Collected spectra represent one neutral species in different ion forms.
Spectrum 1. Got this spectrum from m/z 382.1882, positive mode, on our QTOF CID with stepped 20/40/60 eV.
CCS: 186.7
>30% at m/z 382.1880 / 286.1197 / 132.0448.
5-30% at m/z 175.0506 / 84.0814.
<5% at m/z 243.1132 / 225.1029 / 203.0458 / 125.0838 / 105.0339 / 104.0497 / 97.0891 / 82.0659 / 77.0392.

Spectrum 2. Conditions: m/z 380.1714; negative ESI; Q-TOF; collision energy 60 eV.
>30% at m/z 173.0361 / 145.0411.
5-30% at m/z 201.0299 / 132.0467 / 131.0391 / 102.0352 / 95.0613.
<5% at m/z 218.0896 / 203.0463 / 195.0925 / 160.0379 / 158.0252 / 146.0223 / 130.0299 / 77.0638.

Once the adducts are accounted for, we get 381.1809 from 382.1882 as [M+H]+; 381.1787 from 380.1714 as [M-H]-.
Question: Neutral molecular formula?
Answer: C20H23N5O3
Question: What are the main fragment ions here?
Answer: from the [M-H]- precursor, 201.0299 C10H5N2O3-, 173.0361 C9H5N2O2-, 145.0411 C8H5N2O-, 102.0352 C7H4N-, 95.0613 C5H7N2-
Question: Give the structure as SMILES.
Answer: n1(CC2CCCN2C(=O)Cn2c(=O)[nH]c(=O)c3ccccc32)ccnc1CC
